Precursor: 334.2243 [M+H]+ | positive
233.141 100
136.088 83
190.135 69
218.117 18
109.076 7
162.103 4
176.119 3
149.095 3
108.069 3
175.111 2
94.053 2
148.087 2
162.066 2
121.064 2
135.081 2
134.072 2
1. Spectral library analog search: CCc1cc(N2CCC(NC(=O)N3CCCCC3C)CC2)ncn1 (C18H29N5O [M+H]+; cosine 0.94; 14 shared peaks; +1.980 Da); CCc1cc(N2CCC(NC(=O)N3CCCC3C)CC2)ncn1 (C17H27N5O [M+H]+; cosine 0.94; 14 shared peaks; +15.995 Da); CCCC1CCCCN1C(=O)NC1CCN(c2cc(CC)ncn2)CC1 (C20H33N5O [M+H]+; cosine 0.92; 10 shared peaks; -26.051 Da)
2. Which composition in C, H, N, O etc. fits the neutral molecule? C17H27N5O2
3. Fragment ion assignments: 233.141 C12H17N4O+, 190.135 C11H16N3+, 176.119 C10H14N3+, 162.103 C9H12N3+, 136.088 C7H10N3+, 109.076 C6H9N2+
4. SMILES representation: CCc1cc(N2CCC(NC(=O)N3CCCC3CO)CC2)ncn1
5. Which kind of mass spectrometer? Bruker timsTOF Pro 2
6. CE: 60 eV
7. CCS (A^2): 182.2
